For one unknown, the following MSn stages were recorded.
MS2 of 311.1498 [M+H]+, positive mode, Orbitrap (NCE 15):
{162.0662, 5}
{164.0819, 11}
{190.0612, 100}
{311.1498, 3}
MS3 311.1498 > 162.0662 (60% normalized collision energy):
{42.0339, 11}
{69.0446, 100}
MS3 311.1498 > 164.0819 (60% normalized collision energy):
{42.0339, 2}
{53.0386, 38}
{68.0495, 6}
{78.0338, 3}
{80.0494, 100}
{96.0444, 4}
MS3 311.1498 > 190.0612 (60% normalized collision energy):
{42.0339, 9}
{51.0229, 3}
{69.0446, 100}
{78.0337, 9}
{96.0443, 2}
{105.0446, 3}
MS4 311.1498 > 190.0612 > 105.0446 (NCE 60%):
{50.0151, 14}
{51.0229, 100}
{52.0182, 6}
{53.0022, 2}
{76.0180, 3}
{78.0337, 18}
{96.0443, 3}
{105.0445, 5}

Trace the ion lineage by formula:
C17H19N4O2+ -(C9H11NO)-> C8H8N3O+
C17H19N4O2+ -(C9H9NO)-> C8H10N3O+
C17H19N4O2+ -(C8H11N)-> C9H8N3O2+ -(C3H3NO2)-> C6H5N2+
Question: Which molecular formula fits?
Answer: C17H18N4O2
Question: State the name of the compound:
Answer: N-(2-ethylphenyl)-1-[(5-methyl-1,2,4-oxadiazol-3-yl)methyl]-1H-pyrrole-2-carboxamide
Question: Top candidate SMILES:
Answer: CCc1ccccc1NC(=O)c1cccn1Cc1noc(C)n1
